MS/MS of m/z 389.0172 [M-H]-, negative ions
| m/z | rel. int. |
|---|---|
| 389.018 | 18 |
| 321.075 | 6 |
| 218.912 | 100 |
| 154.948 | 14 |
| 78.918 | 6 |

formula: C14H19BrN2O4S
fragments: 218.912 C6H4BrO2S-; 154.948 C6H4Br-; 78.918 Br-
smiles: CC(C)N1CCN(S(=O)(=O)c2ccc(C(=O)O)cc2Br)CC1
instrument: Bruker timsTOF Pro 2
collision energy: stepped 20/40/60 eV
ccs: 260.1
